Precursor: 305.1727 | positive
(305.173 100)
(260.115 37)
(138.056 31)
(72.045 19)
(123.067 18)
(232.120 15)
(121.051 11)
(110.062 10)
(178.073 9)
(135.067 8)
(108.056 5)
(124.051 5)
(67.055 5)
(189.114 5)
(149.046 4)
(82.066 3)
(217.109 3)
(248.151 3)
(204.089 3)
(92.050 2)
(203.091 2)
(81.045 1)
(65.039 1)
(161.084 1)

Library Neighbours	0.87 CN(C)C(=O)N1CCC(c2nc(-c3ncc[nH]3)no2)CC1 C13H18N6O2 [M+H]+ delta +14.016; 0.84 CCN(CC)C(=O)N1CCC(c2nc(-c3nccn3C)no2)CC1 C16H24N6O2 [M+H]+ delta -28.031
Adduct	[M+H]+
Candidate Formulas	C14H20N6O2 (+2.1 ppm), C13H24N2O6 (+6.5 ppm), C22H21F (+8.9 ppm), C15H29O2PS (+9.3 ppm); 23 CHNOPSFCl formulas within 10 ppm
Formula	C14H20N6O2
Fragments	260.115 C12H14N5O2+; 232.120 C11H14N5O+; 123.067 C5H7N4+; 121.051 C5H5N4+; 72.045 C3H6NO+
Rdbe	8
Smiles	CN(C)C(=O)N1CCC(c2nc(-c3nccn3C)no2)CC1
Name	N,N-dimethyl-4-[3-(1-methyl-1H-imidazol-2-yl)-1,2,4-oxadiazol-5-yl]piperidine-1-carboxamide
Instrument	Bruker timsTOF Pro 2
Collision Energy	stepped 20/40/60 eV
Ccs	165.1
